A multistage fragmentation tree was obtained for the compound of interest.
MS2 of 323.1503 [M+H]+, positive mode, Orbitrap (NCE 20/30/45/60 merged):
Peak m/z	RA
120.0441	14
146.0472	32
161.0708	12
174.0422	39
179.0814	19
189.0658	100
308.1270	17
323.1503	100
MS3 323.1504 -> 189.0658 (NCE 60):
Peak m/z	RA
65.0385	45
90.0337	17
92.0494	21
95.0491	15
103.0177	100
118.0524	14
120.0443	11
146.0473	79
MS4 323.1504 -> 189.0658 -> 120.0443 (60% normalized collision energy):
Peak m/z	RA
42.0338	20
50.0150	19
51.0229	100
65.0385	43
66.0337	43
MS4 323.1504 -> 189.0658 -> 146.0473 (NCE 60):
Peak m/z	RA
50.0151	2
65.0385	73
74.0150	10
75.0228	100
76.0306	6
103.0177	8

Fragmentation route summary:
C18H19N4O2+ -(C8H10N2)-> C10H9N2O2+ -(C2H3O)-> C8H6N2O+
Formula	C18H18N4O2
Smiles	COc1c2ccc(C(=O)N3CCCc4cnccc43)cc2nn1C
